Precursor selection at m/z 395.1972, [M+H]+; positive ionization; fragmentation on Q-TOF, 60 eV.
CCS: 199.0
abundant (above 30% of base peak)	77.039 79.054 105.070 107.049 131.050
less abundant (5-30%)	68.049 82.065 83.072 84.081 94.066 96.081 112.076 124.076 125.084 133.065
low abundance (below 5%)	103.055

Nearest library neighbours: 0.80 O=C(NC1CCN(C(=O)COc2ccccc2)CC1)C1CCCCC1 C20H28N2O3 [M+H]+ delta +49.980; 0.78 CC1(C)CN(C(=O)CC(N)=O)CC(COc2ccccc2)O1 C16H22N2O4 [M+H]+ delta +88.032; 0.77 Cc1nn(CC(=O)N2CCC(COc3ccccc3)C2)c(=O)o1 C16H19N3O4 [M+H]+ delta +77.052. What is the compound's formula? C23H26N2O4. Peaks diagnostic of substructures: 84.081 = tetrahydropyridinium (piperidine type); 77.039 = phenyl. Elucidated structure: O=C(NC1COc2ccccc2C1)C1CCN(C(=O)COc2ccccc2)CC1.
